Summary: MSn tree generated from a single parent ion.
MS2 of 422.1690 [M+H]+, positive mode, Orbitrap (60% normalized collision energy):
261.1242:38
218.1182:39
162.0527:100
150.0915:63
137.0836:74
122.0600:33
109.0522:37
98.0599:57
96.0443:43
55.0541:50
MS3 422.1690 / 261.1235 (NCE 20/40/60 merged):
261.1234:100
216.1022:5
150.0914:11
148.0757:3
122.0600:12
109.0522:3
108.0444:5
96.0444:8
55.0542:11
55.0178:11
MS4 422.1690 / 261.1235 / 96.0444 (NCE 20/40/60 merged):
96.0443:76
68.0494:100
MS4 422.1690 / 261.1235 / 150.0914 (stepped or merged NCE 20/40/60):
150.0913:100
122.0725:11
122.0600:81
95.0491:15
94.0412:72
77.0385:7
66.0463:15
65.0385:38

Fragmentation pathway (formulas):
C21H23F3N3O3+, minus C7H6F3N gives C14H17N2O3+, minus C9H11NO2 gives C5H6NO+
C21H23F3N3O3+, minus C7H6F3N gives C14H17N2O3+, minus C5H5NO2 gives C9H12NO+
formula	C21H22F3N3O3
smiles	CCOc1ccc(N2CC(CNC(=O)Nc3ccc(C(F)(F)F)cc3)CC2=O)cc1
